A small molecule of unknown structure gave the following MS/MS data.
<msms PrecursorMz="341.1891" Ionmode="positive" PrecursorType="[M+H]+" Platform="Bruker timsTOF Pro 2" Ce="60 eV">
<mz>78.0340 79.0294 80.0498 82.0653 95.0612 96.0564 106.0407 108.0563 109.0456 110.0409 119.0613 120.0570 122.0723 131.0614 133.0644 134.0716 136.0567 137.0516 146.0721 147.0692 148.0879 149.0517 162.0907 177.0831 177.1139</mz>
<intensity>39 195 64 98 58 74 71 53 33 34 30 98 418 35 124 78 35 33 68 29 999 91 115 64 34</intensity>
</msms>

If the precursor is [M+H]+, then M = 341.1891 - 1.0073 = 340.1818 Da.
Neutral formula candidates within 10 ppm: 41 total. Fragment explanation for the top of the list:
C15H22F2N6O -1.4 ppm, 100%
C18H21FN6 +1.9 ppm, 99%
C17H26ClFN4 -3.5 ppm, 100%
C15H25FN6S -8.0 ppm, 99%
Rather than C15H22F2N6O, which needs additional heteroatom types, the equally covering C18H21FN6 is selected (+1.9 ppm, RDBE 11).
Identify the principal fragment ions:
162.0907 C8H10N4+, loss of C10H12FN2
148.0879 C8H10N3+, loss of C10H12FN3
122.0723 C6H8N3+, loss of C12H14FN3
82.0653 C5H8N+, loss of C13H14FN5
79.0294 C4H3N2+, loss of C14H19FN4
For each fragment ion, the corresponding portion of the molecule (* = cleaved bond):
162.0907 *N1CCN(c2ncccn2)CC1
148.0879 *CCN(CC*)c1ncccn1
79.0294 *c1ncccn1
The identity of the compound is CCn1c(CN2CCN(c3ncccn3)CC2)nc2cc(F)ccc21, formula C18H21FN6.
